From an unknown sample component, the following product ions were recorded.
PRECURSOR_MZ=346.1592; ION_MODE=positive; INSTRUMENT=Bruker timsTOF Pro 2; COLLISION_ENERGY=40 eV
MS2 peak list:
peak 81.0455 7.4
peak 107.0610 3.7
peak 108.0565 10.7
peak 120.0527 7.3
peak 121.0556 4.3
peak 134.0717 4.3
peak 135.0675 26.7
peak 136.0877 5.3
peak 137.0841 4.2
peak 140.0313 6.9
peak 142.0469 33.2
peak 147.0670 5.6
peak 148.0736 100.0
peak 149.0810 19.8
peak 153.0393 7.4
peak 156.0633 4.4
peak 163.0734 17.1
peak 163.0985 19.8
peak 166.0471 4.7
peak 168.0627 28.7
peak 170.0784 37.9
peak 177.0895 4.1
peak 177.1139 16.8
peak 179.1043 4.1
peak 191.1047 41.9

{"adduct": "[M+H]+", "formula": "C16H17F2N7", "smiles": "Cn1nnc2c(N3CCCN(c4ccc(F)c(F)c4)CC3)ncnc21"}
